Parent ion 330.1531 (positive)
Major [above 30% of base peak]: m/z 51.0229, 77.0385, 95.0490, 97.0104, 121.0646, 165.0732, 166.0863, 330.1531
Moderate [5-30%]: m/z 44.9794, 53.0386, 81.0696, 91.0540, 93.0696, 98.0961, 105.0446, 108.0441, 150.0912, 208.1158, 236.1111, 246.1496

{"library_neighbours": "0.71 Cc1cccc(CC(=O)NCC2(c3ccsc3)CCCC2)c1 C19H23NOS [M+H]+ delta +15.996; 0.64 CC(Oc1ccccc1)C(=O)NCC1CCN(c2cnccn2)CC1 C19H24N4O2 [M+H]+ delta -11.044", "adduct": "[M+H]+", "formula": "C19H23NO2S", "diagnostic_ions": "77.0385 = phenyl", "smiles": "s1ccc(C2(CNC(=O)C(C)Oc3ccccc3)CCCC2)c1", "instrument": "Orbitrap ID-X, MSn scans merged into one pseudo-MS2", "collision_energy": "merged NCE 20/30/40/60"}
